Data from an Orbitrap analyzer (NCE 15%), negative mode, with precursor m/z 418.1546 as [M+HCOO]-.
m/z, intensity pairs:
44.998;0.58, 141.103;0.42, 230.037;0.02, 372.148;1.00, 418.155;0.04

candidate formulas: C12H26Cl2FN7O (+1.1 ppm), C14H28FNO7S (-1.8 ppm), C20H24ClN3O2 (+1.9 ppm), C19H29Cl2NO2 (-3.0 ppm), C18H20F5N3 (-3.6 ppm); 36 CHNOPSFCl formulas within 5 ppm
formula: C20H24ClN3O2
fragments: 372.148 C20H23ClN3O2-, 141.103 C7H13N2O-
smiles: CNC(=O)C1CCCN(C(=O)NC(C)c2ccc(Cl)c3ccccc23)C1
